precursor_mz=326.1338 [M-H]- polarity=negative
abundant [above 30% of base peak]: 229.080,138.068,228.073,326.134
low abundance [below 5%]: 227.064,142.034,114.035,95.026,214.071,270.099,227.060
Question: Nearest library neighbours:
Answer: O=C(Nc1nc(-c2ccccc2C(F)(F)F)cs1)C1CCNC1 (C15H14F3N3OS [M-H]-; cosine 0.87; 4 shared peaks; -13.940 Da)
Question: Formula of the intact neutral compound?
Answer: C18H21N3OS
Question: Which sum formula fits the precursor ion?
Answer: C18H20N3OS-
Question: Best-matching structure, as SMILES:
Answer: O=C(Nc1nc(-c2ccc3c(c2)CCCC3)cs1)C1CCNC1
Question: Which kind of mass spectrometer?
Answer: Bruker timsTOF Pro 2
Question: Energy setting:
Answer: 40 eV
Question: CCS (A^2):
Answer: 191.6
